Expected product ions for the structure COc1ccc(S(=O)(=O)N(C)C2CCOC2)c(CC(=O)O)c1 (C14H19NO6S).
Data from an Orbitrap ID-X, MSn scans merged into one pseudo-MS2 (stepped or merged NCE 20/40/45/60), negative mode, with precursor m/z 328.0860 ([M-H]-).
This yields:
63.9623 [160] O2S- | 64.9701 [181] HO2S- | 91.9811 [55] CH2NO2S- | 106.0424 [257] C7H6O- | 121.0294 [38] C7H5O2- | 121.0659 [287] C8H9O- | 122.0373 [232] C7H6O2- | 123.9988 [101] C6H4OS- | 134.0612 [103] | 135.0689 [82] | 151.9936 [247] C7H4O2S- | 167.0171 [85] C8H7O2S- | 170.0042 [265] C7H6O3S- | 184.0198 [41] | 185.0274 [426] C8H9O3S- | 190.1229 [87] | 199.0307 [85] C8H9NO3S- | 214.0541 [1000] C9H12NO3S- | 254.0846 [72] C12H16NO3S- | 284.0954 [427] C13H18NO4S-
